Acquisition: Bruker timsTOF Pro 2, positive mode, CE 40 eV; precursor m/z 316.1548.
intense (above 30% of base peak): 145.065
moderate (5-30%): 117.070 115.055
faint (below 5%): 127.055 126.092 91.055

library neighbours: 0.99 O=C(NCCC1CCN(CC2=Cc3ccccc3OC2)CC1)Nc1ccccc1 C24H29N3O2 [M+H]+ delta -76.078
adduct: [M+H]+
neutral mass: 315.1471
candidate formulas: C18H21NO4 (+1.5 ppm), C11H18FN7O3 (+6.4 ppm), C16H20F3NO2 (+9.2 ppm); 35 CHNOPSFCl formulas within 10 ppm
formula: C18H21NO4
fragments: 145.065 C10H9O+, 117.070 C9H9+, 115.055 C9H7+
smiles: CC(NC(=O)CC1(C(=O)O)CCCC1)c1cc2ccccc2o1
name: 1-({[1-(1-benzofuran-2-yl)ethyl]carbamoyl}methyl)cyclopentane-1-carboxylic acid
